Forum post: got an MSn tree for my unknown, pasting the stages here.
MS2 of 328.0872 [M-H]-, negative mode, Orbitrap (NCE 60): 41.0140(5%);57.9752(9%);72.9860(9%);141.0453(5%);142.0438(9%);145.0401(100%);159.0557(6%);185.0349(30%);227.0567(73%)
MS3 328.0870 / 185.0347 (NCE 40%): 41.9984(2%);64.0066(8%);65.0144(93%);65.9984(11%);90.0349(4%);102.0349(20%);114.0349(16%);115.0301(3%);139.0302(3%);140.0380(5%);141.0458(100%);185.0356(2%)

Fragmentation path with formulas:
C15H14N5O2S-, minus C5H9N3S gives C10H5N2O2-
formula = C15H15N5O2S
smiles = CCCc1nnc(NC(=O)Cn2cnc3ccccc3c2=O)s1
